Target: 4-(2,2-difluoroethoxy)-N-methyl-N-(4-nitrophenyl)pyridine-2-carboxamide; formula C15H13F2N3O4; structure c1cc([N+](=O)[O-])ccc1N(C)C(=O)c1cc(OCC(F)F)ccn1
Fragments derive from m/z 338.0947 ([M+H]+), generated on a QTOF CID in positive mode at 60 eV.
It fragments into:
65.020 3
75.010 3
76.018 32
83.029 11
90.034 3
93.021 19
94.029 7
96.025 52
103.036 2
106.066 2
110.041 4
111.025 2
131.031 3
138.035 12
158.042 100
176.055 2
